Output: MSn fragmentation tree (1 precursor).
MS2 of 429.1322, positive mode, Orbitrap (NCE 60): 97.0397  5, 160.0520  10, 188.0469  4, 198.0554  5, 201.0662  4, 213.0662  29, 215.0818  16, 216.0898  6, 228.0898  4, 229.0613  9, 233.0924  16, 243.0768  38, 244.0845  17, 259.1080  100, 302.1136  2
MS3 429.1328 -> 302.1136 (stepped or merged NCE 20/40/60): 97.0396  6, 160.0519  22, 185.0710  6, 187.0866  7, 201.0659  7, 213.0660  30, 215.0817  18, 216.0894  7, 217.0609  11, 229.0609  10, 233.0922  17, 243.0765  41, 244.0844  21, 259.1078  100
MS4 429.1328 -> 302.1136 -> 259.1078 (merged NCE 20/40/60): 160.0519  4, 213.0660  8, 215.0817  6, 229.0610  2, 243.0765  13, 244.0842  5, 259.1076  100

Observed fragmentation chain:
C21H22ClN4O4+ -(C6H6ClN)-> C15H16N3O4+ -(CHNO)-> C14H15N2O3+
Precursor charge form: [M+H]+. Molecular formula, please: C21H21ClN4O4. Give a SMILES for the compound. COc1ccc(-c2ccc(=O)n(CCNC(=O)Nc3ccccc3Cl)n2)cc1OC.
